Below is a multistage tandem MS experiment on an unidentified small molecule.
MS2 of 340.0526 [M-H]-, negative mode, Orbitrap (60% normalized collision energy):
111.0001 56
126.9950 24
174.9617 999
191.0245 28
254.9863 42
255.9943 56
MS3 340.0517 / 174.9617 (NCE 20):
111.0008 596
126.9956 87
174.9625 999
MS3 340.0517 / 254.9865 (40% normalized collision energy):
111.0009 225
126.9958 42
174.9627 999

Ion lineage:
C14H15ClN3O3S-, minus C8H11N3O gives C6H4ClO2S-
1. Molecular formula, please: C14H16ClN3O3S
2. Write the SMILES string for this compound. O=S(=O)(Nc1cnn(C2CCOCC2)c1)c1cccc(Cl)c1
